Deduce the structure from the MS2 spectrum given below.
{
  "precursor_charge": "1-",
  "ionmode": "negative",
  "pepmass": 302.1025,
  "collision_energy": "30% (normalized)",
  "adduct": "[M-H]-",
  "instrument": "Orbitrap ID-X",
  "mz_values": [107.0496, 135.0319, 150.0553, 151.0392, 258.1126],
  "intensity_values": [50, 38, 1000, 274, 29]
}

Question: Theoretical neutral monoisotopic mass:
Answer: 303.1107
Question: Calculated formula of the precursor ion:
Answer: C16H16NO5-
Question: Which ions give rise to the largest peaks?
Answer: 151.0392 C8H7O3-; 150.0553 C8H8NO2-; 135.0319 C7H5NO2-; 107.0496 C7H7O-
Question: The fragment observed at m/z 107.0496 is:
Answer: C7H7O-
Question: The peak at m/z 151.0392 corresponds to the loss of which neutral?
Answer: C8H9NO2
Question: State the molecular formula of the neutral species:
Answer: C16H17NO5
Question: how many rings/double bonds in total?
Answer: 9
Question: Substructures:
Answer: carboxylic acid; ester; amide; methoxy; benzene ring
Question: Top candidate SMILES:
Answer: COC(=O)c1ccc(NC(=O)C2CC=CCC2C(=O)O)cc1
